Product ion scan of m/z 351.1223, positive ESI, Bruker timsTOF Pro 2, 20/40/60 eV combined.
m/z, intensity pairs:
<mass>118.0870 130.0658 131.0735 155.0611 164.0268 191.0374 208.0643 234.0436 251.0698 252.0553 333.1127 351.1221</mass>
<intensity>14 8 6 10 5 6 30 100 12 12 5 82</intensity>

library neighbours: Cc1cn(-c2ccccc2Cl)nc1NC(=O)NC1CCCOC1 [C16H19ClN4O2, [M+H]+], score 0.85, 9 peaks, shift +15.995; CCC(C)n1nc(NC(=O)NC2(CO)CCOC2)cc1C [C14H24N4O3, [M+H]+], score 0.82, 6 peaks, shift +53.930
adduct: [M+H]+
formula: C16H19ClN4O3
fragments: 251.0698 C11H12ClN4O+, 234.0436 C11H9ClN3O+, 208.0643 C10H11ClN3+, 155.0611 C10H7N2+, 118.0870 C5H12NO2+
smiles: Cc1cn(-c2ccccc2Cl)nc1NC(=O)NC1(CO)CCOC1
